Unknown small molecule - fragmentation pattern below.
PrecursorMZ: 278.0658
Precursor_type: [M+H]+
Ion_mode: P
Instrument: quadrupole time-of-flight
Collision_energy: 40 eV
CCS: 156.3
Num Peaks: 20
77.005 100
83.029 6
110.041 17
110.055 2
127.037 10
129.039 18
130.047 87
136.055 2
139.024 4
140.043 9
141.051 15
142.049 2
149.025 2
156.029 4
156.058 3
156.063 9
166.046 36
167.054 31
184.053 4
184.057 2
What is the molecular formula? C11H13F2NO3S
Please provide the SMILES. CCS(=O)(=O)C(C)C(=O)Nc1ccc(F)c(F)c1
